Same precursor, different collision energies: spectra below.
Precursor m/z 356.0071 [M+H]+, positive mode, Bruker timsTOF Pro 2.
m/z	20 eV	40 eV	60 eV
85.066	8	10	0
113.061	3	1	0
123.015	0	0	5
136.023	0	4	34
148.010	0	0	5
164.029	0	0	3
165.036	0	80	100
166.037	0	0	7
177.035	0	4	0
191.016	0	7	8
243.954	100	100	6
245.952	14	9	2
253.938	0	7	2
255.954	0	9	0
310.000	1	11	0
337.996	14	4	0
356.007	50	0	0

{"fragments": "337.996 C13H13BrN3OS+; 310.000 C12H13BrN3S+; 243.954 C7H7BrN3S+", "formula": "C13H14BrN3O2S", "name": "N-[3-(5-bromothiophen-2-yl)-1H-pyrazol-5-yl]oxane-4-carboxamide", "smiles": "O=C(Nc1cc(-c2ccc(Br)s2)n[nH]1)C1CCOCC1"}
